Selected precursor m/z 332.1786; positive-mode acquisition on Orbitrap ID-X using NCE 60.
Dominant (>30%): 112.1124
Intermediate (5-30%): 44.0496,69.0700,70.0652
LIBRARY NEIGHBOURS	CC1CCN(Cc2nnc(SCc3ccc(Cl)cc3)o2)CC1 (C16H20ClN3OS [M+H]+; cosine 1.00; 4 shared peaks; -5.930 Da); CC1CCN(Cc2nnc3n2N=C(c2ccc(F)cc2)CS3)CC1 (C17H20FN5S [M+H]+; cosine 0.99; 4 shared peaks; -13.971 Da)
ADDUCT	[M+H]+
NEUTRAL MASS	331.1718
CANDIDATE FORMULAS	C18H25N3OS (-1.5 ppm), C12H28Cl2FN5 (+2.2 ppm), C10H24ClF2N7O (+4.3 ppm); 18 CHNOPSFCl formulas within 5 ppm
FORMULA	C18H25N3OS
NAME	N-(3-cyano-4-methyl-4,5,6,7-tetrahydro-1-benzothien-2-yl)-2-(4-methyl-1-piperidinyl)acetamide
SMILES	CC1CCN(CC(=O)Nc2sc3c(c2C#N)C(C)CCC3)CC1
